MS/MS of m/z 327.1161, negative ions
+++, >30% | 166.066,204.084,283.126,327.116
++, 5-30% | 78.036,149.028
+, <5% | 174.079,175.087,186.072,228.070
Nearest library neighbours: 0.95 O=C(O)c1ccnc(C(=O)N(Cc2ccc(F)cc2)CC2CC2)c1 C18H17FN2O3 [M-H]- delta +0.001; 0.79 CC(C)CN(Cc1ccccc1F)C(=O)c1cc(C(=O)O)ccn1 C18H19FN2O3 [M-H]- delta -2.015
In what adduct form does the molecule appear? [M-H]-
Neutral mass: 328.1223
Formula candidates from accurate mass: C18H17FN2O3 (+3.2 ppm), C12H19F3N2O5 (-3.7 ppm), C14H21F4O2P (+5.6 ppm), C11H14F2N8O2 (+7.9 ppm), C15H18F6O (-8.6 ppm); 61 CHNOPSFCl formulas within 10 ppm
Give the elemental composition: C18H17FN2O3
SMILES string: O=C(O)c1cc(C(=O)N(Cc2ccc(F)cc2)CC2CC2)ccn1
MS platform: Bruker timsTOF Pro 2
Collision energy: 20 eV
CCS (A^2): 183.6
